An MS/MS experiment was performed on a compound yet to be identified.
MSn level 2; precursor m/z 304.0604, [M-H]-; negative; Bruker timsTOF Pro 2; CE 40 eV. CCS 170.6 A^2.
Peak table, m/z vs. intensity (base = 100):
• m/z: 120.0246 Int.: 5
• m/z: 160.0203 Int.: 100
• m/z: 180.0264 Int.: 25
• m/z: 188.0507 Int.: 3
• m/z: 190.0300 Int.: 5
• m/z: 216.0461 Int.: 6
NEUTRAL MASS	305.0675
PRECURSOR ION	C13H10F4NO3-
FRAGMENTS	216.0461 C12H7FNO2-, 180.0264 C9H4F2NO-, 120.0246 C7H3FN-
FORMULA	C13H11F4NO3
RDBE	7
GROUPS	carboxylic acid; amide; benzene ring; trifluoromethyl; aryl fluoride
SMILES	O=C(O)C1CC1C(=O)NC(c1ccc(F)cc1)C(F)(F)F
